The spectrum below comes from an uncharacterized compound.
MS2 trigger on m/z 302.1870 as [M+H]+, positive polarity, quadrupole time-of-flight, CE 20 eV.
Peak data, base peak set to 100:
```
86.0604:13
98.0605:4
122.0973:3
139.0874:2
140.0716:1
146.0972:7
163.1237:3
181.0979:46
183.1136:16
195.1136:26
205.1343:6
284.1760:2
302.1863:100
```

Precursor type [M+H]+; M(neutral) = 302.1870 - 1.0073 = 301.1797 Da.
15 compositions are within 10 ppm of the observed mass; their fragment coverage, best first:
C17H23N3O2 +2.3 ppm, 100%
C8H25FN7O2P +1.9 ppm, 92%
C14H24FN3O3 -1.5 ppm, 89%
In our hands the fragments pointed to C17H23N3O2: +2.3 ppm, RDBE 8.
Peak-by-peak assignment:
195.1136 C10H15N2O2+, loss of C7H9N
183.1136 C9H15N2O2+, loss of C8H9N
181.0979 C9H13N2O2+, loss of C8H11N
146.0972 C10H12N+, loss of C7H12N2O2
86.0604 C4H8NO+, loss of C13H16N2O
Answer: C17H23N3O2, CN1CCN(C(=O)CC2CCCC(=O)N2)Cc2ccccc21
